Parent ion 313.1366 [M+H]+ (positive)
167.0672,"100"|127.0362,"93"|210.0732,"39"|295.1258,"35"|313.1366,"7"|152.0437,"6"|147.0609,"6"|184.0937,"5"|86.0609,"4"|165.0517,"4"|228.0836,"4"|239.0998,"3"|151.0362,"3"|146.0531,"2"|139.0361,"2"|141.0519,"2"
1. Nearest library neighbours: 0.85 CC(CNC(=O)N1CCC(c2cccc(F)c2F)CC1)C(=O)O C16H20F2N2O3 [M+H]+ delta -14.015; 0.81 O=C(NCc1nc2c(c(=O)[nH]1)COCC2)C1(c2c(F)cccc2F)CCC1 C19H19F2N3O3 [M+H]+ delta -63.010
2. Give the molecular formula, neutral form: C15H18F2N2O3
3. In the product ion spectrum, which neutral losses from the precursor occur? H2O (water) to 295.1258
4. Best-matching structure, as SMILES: Fc1cc(F)c2c(c1)C(C)N(C(=O)NCC(C)C(=O)O)CC2
5. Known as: 3-[(5,7-difluoro-1-methyl-1,2,3,4-tetrahydroisoquinoline-2-carbonyl)amino]-2-methylpropanoic acid
6. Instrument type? Bruker timsTOF Pro 2
7. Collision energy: stepped 20/40/60 eV
8. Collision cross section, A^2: 172.2
